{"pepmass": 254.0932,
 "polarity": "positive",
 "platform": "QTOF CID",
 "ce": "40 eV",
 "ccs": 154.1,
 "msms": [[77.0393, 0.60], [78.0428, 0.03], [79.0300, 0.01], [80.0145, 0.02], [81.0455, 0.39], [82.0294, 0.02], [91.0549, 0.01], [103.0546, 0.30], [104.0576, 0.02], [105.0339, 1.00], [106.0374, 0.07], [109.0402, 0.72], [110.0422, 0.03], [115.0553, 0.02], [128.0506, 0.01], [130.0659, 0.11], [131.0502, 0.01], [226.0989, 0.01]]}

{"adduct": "[M+H]+", "formula": "C14H11N3O2", "smiles": "O=c1cccnn1Cc1cc(-c2ccccc2)on1", "name": "2-[(5-phenyl-1,2-oxazol-3-yl)methyl]-2,3-dihydropyridazin-3-one"}
